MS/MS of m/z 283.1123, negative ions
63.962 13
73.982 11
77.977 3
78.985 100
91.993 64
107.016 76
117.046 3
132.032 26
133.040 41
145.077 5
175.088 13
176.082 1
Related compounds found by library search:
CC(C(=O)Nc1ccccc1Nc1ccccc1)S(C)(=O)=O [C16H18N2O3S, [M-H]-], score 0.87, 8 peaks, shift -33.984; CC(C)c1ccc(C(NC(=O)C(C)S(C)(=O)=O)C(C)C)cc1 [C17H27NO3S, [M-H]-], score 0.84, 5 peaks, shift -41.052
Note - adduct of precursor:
[M-H]-
Which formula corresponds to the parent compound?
C13H20N2O3S
Ion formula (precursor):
C13H19N2O3S-
SMILES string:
CCCNc1ccccc1NC(=O)C(C)S(C)(=O)=O
Instrument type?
Bruker timsTOF Pro 2
Energy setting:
40 eV
CCS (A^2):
176.4
